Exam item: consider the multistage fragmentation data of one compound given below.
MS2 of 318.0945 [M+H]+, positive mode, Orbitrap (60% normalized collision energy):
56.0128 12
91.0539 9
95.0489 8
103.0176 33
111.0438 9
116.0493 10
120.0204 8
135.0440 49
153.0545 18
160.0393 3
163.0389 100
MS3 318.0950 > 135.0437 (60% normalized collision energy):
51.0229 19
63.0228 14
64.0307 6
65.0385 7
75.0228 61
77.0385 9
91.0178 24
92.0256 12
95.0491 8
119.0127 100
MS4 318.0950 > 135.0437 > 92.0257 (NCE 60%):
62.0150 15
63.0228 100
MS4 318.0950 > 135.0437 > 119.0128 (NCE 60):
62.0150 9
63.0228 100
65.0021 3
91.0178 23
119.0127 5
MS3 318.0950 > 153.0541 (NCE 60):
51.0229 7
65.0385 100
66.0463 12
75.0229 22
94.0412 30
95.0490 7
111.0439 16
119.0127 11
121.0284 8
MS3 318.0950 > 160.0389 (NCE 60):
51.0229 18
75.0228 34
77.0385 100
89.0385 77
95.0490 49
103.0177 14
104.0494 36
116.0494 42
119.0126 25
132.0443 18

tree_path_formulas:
C14H15F3NO4+ -(C6H8F3NO2)-> C8H7O2+ -(C2H3O)-> C6H4O+
C14H15F3NO4+ -(C6H8F3NO2)-> C8H7O2+ -(CH4)-> C7H3O2+
C14H15F3NO4+ -(C5H9F3O2)-> C9H6NO2+
{"formula": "C14H14F3NO4", "smiles": "COC(=O)c1ccc(C(=O)N2CC(OCC(F)(F)F)C2)cc1"}
